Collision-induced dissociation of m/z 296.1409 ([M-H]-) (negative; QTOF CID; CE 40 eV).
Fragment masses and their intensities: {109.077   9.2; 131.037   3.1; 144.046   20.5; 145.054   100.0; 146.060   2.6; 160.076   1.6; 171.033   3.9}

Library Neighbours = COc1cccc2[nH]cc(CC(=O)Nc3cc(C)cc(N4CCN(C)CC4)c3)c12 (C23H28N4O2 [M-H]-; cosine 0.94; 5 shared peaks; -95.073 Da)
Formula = C17H19N3O2
Precursor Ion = C17H18N3O2-
Fragments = 171.033 C10H5NO2-; 145.054 C9H7NO-; 144.046 C9H6NO-; 131.037 C8H5NO-; 109.077 C6H9N2-
Rdbe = 10
Smiles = COc1cccc2[nH]cc(CC(=O)NCCc3ccc[nH]3)c12
